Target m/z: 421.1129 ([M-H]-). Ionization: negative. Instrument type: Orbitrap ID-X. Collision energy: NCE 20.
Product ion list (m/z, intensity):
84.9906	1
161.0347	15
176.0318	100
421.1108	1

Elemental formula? C19H17F3N4O4. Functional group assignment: urea, benzene ring, furan, trifluoromethyl. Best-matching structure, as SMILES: O=C(NCCCn1nc(-c2ccco2)ccc1=O)Nc1ccc(OC(F)(F)F)cc1.
